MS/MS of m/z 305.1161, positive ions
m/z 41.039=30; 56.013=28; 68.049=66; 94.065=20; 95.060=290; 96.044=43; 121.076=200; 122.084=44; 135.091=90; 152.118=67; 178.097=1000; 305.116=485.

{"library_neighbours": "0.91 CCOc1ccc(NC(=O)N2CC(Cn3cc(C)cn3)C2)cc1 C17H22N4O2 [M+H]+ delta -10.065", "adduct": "[M+H]+", "candidate_formulas": "C15H17ClN4O (-0.9 ppm), C12H20N2O5S (-1.5 ppm), C7H19Cl2FN8 (-1.8 ppm); 27 CHNOPSFCl formulas within 5 ppm", "formula": "C15H17ClN4O", "precursor_ion": "C15H18ClN4O+", "fragments": "178.097 C9H12N3O+, 152.118 C8H14N3+, 135.091 C8H11N2+, 122.084 C7H10N2+, 121.076 C7H9N2+, 96.044 C5H6NO+, 95.060 C5H7N2+, 68.049 C4H6N+", "smiles": "c1c(C)cnn1CC1CN(C(=O)Nc2ccccc2Cl)C1", "name": "N-(2-chlorophenyl)-3-[(4-methyl-1H-pyrazol-1-yl)methyl]azetidine-1-carboxamide", "instrument": "Orbitrap ID-X, MSn scans merged into one pseudo-MS2", "collision_energy": "merged NCE 20/40/45/60"}
